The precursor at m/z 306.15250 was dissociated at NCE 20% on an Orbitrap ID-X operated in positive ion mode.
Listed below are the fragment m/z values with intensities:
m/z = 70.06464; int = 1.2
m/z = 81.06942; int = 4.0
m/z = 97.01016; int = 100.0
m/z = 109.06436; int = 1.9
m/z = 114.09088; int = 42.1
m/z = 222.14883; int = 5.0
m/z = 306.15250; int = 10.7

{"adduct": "[M+H]+", "neutral_mass": "305.1449", "precursor_ion": "C17H24NO2S+", "fragments": "222.14883 C13H20NO2+, 114.09088 C6H12NO+, 97.01016 C5H5S+", "formula": "C17H23NO2S", "rdbe": "7", "groups": "amide, thiophene", "smiles": "O=C(C1CC=CCC1)N(Cc1cccs1)C1CCOCC1"}
